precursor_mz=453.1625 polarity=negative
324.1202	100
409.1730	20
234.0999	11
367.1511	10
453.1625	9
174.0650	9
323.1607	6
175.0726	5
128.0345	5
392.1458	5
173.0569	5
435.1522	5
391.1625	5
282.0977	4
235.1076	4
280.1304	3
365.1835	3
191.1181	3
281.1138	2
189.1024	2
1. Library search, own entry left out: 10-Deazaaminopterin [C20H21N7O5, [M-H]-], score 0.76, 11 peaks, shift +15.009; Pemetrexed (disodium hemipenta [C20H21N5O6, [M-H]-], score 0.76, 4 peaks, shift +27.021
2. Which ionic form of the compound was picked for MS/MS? [M-H]-
3. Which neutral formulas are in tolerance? C13H24F6N8OS (0.0 ppm), C20H22N8O5 (-3.4 ppm), C13H27F4N6O5P (-4.2 ppm); 129 CHNOPSFCl formulas within 5 ppm
4. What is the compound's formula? C20H22N8O5
5. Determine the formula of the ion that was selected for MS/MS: C20H21N8O5-
6. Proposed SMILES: CN(Cc1cnc2nc(N)nc(N)c2n1)c1ccc(C(=O)NC(CCC(=O)O)C(=O)O)cc1
7. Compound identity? methotrexate
8. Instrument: Orbitrap ID-X
9. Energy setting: 30% (normalized)
